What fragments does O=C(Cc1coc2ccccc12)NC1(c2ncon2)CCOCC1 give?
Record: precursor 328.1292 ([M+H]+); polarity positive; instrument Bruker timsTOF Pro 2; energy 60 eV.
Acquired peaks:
1) 71.025 : 0.02 "C2H3N2O+"
2) 77.040 : 0.18 "C6H5+"
3) 78.035 : 0.02 "C5H4N+"
4) 82.066 : 0.02 "C5H8N+"
5) 100.077 : 0.04 "C5H10NO+"
6) 103.055 : 0.35 "C8H7+"
7) 105.071 : 0.04 "C8H9+"
8) 123.056 : 0.13 "C6H7N2O+"
9) 131.050 : 1.00 "C9H7O+"
